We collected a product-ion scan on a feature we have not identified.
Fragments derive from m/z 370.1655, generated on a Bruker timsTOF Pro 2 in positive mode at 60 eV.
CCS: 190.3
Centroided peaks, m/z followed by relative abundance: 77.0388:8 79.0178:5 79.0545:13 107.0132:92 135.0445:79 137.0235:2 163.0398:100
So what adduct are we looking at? [M+H]+. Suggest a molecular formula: C21H23NO5. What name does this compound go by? [(4-phenylbutan-2-yl)carbamoyl]methyl 2,3-dihydro-1,4-benzodioxine-6-carboxylate. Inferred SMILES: CC(CCc1ccccc1)NC(=O)COC(=O)c1ccc2c(c1)OCCO2.
